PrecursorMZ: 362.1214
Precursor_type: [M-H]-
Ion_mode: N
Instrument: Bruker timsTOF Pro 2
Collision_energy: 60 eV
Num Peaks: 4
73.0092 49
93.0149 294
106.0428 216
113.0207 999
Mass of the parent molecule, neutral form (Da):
363.1282
Q: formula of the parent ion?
C19H18F2NO4-
Assign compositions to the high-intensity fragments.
113.0207 C6H3F2-; 106.0428 C7H6O-; 93.0149 C6H2F-
What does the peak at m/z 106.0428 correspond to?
C7H6O-
Q: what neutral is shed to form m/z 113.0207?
C13H15NO4
What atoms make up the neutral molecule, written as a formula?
C19H19F2NO4
What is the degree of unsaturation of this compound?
10
What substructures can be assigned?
carboxylic acid, amide, methoxy, benzene ring, aryl fluoride
Give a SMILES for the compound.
c1ccc(OC)c(CC(=O)N(CCC(=O)O)Cc2cccc(F)c2F)c1
